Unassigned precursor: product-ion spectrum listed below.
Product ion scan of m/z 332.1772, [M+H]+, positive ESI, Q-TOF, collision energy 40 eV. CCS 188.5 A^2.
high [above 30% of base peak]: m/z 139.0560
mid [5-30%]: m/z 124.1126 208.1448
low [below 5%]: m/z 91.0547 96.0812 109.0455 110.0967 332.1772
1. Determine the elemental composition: C18H22FN3O2
2. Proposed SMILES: COc1ccc(Cc2noc(C34CCCN(CCC3)C4)n2)c(F)c1
3. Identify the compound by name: 5-{3-[(2-fluoro-4-methoxyphenyl)methyl]-1,2,4-oxadiazol-5-yl}-1-azabicyclo[3.3.1]nonane
